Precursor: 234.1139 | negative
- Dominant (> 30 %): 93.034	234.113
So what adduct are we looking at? [M-H]-. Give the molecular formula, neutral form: C13H17NO3. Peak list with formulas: 93.034 C6H5O-. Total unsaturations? 6. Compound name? 4-[(1-methylpiperidin-4-yl)oxy]benzoic acid. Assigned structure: c1cc(C(=O)O)ccc1OC1CCN(C)CC1. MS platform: Orbitrap ID-X. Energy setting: NCE 20.
